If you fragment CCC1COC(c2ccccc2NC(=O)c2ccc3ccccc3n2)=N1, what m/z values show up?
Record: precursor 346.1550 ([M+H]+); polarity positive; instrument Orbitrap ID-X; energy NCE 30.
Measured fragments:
INTENSE: 146.060 [C9H8NO+]; 174.055 [C10H8NO2+]; 217.097 [C12H13N2O2+]; 274.098 [C17H12N3O+]; 346.154 [C21H20N3O2+]. MODERATE: 130.065 [C9H8N+]; 275.082 [C17H11N2O2+]; 328.144 [C21H18N3O+]. FAINT: 128.050 [C9H6N+]; 156.044 [C10H6NO+]; 163.050 [C8H7N2O2+]; 256.087 [C17H10N3+].
